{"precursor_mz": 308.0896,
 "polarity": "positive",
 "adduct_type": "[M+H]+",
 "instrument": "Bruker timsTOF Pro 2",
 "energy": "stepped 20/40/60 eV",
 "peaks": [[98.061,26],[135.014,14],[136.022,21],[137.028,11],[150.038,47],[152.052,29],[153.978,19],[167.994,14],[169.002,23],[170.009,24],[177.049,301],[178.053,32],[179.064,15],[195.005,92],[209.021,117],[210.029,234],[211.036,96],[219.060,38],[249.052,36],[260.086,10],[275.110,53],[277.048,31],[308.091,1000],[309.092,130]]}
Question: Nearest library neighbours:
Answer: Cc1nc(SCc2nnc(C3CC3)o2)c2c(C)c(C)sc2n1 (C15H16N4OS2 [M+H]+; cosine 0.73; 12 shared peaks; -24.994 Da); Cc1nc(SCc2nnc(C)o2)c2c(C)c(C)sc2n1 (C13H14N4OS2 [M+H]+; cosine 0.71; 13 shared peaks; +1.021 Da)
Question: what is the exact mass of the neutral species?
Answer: 307.0813
Question: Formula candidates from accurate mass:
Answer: C11H18FN3O2S2 (-0.4 ppm), C11H15F6NS (-2.0 ppm), C8H19FNO8P (-3.0 ppm), C14H17N3OS2 (+3.3 ppm), C22H10FN (+8.5 ppm); 58 CHNOPSFCl formulas within 10 ppm
Question: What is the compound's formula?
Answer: C14H17N3OS2
Question: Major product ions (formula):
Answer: 249.052 C12H13N2S2+; 210.029 C9H10N2S2+; 209.021 C9H9N2S2+; 195.005 C8H7N2S2+; 177.049 C9H9N2S+
Question: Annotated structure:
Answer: Cc1nc(SC2CCN(C)C2=O)c2c(C)c(C)sc2n1
